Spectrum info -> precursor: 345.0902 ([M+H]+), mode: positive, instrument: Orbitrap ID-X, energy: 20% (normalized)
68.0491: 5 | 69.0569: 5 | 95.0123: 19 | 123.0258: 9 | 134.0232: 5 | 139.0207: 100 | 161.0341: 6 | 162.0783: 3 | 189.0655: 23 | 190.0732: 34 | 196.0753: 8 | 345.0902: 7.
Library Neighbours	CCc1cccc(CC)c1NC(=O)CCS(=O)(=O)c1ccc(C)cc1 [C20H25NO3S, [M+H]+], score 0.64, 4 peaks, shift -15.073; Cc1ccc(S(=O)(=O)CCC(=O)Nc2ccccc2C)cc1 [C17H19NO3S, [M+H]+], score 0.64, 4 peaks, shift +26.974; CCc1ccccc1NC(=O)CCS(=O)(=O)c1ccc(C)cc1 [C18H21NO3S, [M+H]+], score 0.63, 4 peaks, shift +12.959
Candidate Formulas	C17H16N2O4S (-0.4 ppm), C17H13F5O2 (-1.9 ppm), C16H14FN4O2P (-2.7 ppm), C13H23F2O2PS2 (-4.6 ppm); 52 CHNOPSFCl formulas within 5 ppm
Formula	C17H16N2O4S
Smiles	c1cc(C)ccc1S(=O)(=O)c1nc(-c2ccco2)oc1NC1CC1
